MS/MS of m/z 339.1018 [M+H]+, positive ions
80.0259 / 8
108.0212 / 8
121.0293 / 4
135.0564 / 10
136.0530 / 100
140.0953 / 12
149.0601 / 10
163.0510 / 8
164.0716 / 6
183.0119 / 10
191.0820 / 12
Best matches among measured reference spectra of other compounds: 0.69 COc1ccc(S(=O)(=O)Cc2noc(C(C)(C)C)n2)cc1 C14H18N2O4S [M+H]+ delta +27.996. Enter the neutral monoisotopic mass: 338.0936. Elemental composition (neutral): C15H18N2O5S. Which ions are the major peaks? 183.0119 C8H7O3S+; 140.0953 C7H12N2O+; 136.0530 C8H8O2+; 121.0293 C7H5O2+; 108.0212 C6H4O2+; 80.0259 C5H4O+. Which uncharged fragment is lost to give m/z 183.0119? C7H12N2O2. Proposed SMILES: CC(C)(C)c1nc(CS(=O)(=O)c2ccc3c(c2)OCCO3)no1. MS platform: Bruker timsTOF Pro 2. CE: 40 eV. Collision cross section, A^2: 178.4.
